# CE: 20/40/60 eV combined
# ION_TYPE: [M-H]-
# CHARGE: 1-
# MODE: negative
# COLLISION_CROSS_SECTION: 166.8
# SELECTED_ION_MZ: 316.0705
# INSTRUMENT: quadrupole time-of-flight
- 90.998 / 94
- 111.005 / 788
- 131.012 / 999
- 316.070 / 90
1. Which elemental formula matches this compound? C16H10F3N3O
2. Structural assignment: Fc1cc(F)cc(F)c1C(=O)Nc1ccnn1-c1ccccc1
